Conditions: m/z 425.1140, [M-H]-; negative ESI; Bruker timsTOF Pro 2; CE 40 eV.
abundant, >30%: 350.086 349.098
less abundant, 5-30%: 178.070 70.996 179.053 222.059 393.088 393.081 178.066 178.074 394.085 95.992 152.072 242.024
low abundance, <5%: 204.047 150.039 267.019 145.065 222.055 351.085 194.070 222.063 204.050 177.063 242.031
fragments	393.088 C19H16F3N2O2S-; 349.098 C18H16F3N2S-; 152.072 C8H10NO2-; 95.992 C4H2NS-
neutral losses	CH4O (methanol) to 393.088
formula	C20H21F3N2O3S
rdbe	10
smiles	COC(=O)C1(NC(=O)Cc2csc(-c3ccc(C(F)(F)F)cc3)n2)CCCCC1
